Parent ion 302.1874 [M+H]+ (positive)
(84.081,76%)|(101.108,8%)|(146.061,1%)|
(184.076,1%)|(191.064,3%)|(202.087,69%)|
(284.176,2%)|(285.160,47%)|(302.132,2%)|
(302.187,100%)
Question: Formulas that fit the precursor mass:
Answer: C15H28NO3P (-1.8 ppm), C9H25ClFN7O (+2.7 ppm), C17H23N3O2 (+3.6 ppm); 17 CHNOPSFCl formulas within 10 ppm
Question: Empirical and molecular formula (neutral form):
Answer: C17H23N3O2
Question: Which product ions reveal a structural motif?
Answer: 84.081 = tetrahydropyridinium (piperidine type)
Question: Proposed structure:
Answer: NC1CCCN(C(=O)CCCc2ccc3c(c2)CC(=O)N3)C1
Question: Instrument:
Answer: Bruker timsTOF Pro 2
Question: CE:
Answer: 20 eV
